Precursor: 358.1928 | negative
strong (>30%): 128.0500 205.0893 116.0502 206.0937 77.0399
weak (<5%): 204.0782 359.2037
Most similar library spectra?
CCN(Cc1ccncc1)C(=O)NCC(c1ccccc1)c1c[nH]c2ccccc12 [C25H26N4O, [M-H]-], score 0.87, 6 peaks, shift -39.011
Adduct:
[M-H]-
Monoisotopic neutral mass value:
359.1998
Possible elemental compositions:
C17H30ClF4N (-0.6 ppm), C23H25N3O (+0.9 ppm), C13H26FN9S (-4.2 ppm), C13H31FN3O5P (+4.3 ppm); 39 CHNOPSFCl formulas within 10 ppm
Candidate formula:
C23H25N3O
Can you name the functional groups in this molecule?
urea, benzene ring, indole, pyrrolidine
What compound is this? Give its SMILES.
O=C(NCC(c1ccccc1)c1c[nH]c2ccccc12)N1CCC2(CC2)C1
Which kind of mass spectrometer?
Bruker timsTOF Pro 2
Which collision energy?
60 eV
CCS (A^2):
189.6
